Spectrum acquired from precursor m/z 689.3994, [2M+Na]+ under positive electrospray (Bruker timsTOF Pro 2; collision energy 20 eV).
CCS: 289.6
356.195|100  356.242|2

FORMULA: C18H27N3O3
PRECURSOR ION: C36H54N6NaO6+
